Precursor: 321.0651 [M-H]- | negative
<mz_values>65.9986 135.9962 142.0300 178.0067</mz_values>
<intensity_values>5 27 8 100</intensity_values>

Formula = C15H15ClN2O4
Fragments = 178.0067 C9H5ClNO-; 142.0300 C9H4NO-; 65.9986 C3NO-
Groups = carboxylic acid, amide, benzene ring, aryl chloride
Smiles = CC(C)C(NC(=O)c1cc(-c2cccc(Cl)c2)on1)C(=O)O
Name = (2S)-2-{[5-(3-chlorophenyl)-1,2-oxazol-3-yl]formamido}-3-methylbutanoic acid
Instrument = Bruker timsTOF Pro 2
Collision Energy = 40 eV
Ccs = 184.4
